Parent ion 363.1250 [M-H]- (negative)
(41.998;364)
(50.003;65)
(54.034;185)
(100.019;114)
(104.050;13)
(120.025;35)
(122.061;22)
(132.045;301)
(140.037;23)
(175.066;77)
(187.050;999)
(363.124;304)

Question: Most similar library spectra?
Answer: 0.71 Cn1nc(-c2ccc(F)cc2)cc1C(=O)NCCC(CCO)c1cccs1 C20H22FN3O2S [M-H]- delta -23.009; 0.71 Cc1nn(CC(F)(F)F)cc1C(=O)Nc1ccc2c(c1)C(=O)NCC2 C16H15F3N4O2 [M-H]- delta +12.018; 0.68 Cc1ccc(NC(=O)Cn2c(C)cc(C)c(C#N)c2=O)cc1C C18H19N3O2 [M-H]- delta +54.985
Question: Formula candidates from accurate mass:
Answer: C12H21FN6O4S (-1.7 ppm), C20H17FN4O2 (-3.5 ppm), C12H19ClF2N8O (-4.3 ppm); 53 CHNOPSFCl formulas within 5 ppm
Question: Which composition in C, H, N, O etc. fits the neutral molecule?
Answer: C20H17FN4O2
Question: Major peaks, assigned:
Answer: 187.050 C10H7N2O2-; 132.045 C8H6NO-; 41.998 CNO-
Question: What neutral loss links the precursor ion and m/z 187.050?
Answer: C10H9FN2
Question: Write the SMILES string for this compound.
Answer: C1CNC(=O)c2cc(NC(=O)c3cc(-c4ccc(F)cc4)nn3C)ccc21
Question: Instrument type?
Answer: Orbitrap ID-X, MSn scans merged into one pseudo-MS2
Question: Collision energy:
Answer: stepped or merged NCE 20/30/40/60
